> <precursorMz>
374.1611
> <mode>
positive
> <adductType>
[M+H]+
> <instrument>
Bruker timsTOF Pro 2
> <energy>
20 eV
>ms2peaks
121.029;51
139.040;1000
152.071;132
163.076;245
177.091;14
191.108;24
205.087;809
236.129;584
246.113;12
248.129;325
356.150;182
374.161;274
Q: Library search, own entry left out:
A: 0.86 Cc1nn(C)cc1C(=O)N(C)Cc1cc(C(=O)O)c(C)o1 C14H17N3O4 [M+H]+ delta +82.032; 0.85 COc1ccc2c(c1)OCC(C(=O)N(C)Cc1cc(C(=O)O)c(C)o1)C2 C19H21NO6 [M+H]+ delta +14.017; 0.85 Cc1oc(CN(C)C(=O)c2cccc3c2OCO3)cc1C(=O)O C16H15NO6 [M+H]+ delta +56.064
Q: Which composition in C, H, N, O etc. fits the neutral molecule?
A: C20H23NO6
Q: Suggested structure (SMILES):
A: Cc1oc(CN(C)C(=O)CCc2ccc3c(c2)OCCCO3)cc1C(=O)O
